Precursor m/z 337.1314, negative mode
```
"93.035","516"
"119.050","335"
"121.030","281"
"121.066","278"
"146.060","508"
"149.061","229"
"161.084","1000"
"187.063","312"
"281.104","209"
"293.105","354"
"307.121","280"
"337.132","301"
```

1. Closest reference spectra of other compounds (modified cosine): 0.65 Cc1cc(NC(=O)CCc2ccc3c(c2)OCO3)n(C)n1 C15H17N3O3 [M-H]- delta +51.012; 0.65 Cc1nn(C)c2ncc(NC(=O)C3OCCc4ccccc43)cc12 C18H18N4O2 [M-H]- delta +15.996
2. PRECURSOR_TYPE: [M-H]-
3. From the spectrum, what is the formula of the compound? C18H18N4O3
4. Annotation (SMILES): Cc1nn(C)c2ncc(NC(=O)c3ccc4c(c3)OCCCO4)cc12
5. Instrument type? Bruker timsTOF Pro 2
6. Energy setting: 40 eV
7. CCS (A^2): 190.4
